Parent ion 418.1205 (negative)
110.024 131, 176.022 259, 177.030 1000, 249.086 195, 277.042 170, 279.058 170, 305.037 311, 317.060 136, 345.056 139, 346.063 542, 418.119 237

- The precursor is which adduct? [M-H]-
- Molecular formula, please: C20H19F2N3O5
- What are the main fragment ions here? 249.086 C12H13N2O4-; 177.030 C8H5N2O3-; 176.022 C8H4N2O3-
- The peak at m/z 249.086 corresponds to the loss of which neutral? C8H5F2NO
- What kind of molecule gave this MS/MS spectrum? Organoheterocyclic compounds > Pyridines and derivatives > Pyridinecarboxylic acids and derivatives
- Substructures: amide, lactam, benzene ring, pyridine, aryl fluoride
- Propose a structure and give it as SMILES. CC1CCOC2Cn3cc(C(=O)NCc4ccc(F)cc4F)c(=O)c(O)c3C(=O)N12
- Record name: Dolutegravir
- Instrument: Orbitrap ID-X
- Collision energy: NCE 45
